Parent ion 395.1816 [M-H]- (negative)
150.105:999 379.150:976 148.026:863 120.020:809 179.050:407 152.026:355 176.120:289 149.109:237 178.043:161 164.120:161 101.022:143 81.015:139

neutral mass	396.1885
candidate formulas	C18H23F3N6O (+0.8 ppm), C21H22F2N6 (+3.7 ppm), C17H33FN2O3S2 (-7.0 ppm); 91 CHNOPSFCl formulas within 10 ppm
formula	C18H23F3N6O
fragments	379.150 C17H18F3N6O-, 176.120 C10H14N3-, 152.026 C6H3FN3O-, 149.109 C9H13N2-, 120.020 C5H2N3O-
smiles	C(=O)(c1c(C(F)(F)F)n[nH]c1C)N1CCN(c2cc(C)nc(C(C)C)n2)CC1
name	4-methyl-6-{4-[5-methyl-3-(trifluoromethyl)-1H-pyrazole-4-carbonyl]piperazin-1-yl}-2-(propan-2-yl)pyrimidine
instrument	Bruker timsTOF Pro 2
collision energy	60 eV
ccs	201.1
